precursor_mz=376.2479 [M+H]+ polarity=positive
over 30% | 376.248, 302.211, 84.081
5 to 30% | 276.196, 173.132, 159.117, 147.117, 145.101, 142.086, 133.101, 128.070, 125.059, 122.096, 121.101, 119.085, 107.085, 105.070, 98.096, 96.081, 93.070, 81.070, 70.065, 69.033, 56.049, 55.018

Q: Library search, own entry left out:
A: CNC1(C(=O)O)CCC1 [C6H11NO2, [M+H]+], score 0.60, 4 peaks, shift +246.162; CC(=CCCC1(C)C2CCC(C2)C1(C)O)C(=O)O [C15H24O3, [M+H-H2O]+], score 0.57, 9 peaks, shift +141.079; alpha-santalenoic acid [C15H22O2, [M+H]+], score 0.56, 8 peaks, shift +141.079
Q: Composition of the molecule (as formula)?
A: C22H33NO4
Q: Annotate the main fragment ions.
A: 302.211 C19H28NO2+, 125.059 C7H9O2+, 84.081 C5H10N+, 70.065 C4H8N+, 55.018 C3H3O+
Q: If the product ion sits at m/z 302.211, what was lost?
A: C3H6O2
Q: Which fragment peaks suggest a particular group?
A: 70.065 = pyrrolinium (proline/pyrrolidine immonium)
Q: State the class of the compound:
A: Alkaloids and derivatives > Stemona alkaloids
Q: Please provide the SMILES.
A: CCC1C2CCCCN3C(C4CC(C)C(=O)O4)CC(C4C(C)C(=O)OC14)C23
Q: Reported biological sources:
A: Stemona tuberosa, Stemona sessilifolia and others
Q: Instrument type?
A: Orbitrap ID-X
Q: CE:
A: NCE 60%
